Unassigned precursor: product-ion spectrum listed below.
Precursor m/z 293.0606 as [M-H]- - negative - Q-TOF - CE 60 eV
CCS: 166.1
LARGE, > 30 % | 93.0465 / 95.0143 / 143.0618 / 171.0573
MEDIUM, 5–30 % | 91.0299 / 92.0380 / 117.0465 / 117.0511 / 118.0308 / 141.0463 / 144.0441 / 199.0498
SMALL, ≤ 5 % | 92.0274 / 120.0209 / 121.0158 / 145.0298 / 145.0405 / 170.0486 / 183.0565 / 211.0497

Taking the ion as [M-H]-, the neutral mass is 293.0606 + 1.0073 = 294.0679 Da.
Formula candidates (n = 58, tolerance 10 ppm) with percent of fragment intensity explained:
C11H8F2N6O2 +0.7 ppm, 100%
C13H14N2O4S +1.5 ppm, 98%
C8H9F3N6O3 -3.2 ppm, 100%
Fragment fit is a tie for C13H14N2O4S and C11H8F2N6O2. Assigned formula C13H14N2O4S (+1.5 ppm, RDBE 8).
Consistent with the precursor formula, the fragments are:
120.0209 C7H4O2-, loss of C6H9N2O2S
93.0465 C5H5N2-, loss of C8H8O4S
92.0380 C5H4N2-, loss of C8H9O4S
92.0274 C6H4O-, loss of C7H9N2O3S
91.0299 C5H3N2-, loss of C8H10O4S
Matched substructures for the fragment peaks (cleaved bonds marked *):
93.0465 *Nc1cccnc1
92.0380 *Nc1cccnc1
91.0299 *Nc1cccnc1
Assigned: 3,4-dimethoxy-N-(pyridin-3-yl)benzene-1-sulfonamide / C13H14N2O4S / COc1ccc(S(=O)(=O)Nc2cccnc2)cc1OC
